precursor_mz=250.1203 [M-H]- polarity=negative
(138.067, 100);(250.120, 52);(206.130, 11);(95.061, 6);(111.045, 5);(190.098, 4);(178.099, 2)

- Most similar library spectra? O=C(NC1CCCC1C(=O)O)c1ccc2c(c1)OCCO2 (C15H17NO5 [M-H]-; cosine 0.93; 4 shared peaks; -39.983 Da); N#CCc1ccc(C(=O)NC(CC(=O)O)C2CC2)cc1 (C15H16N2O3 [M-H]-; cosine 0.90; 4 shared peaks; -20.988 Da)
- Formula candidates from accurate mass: C12H17N3O3 (+2.3 ppm), C10H19F2N3S (+3.2 ppm), C10H22NO4P (-4.3 ppm), C10H14FN7 (-7.5 ppm), C12H20ClF2N (+9.3 ppm); 9 CHNOPSFCl formulas within 10 ppm
- Neutral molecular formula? C12H17N3O3
- Precursor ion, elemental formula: C12H16N3O3-
- Major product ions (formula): 206.130 C11H16N3O-, 190.098 C10H12N3O-, 138.067 C6H8N3O-, 111.045 C6H7O2-, 95.061 C5H7N2-
- Chemical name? 2-[1-(5-ethyl-1H-pyrazole-3-amido)cyclobutyl]acetic acid
- Which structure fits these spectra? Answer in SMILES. CCc1cc(C(=O)NC2(CC(=O)O)CCC2)n[nH]1
- Instrument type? Bruker timsTOF Pro 2
- Energy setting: 20/40/60 eV combined
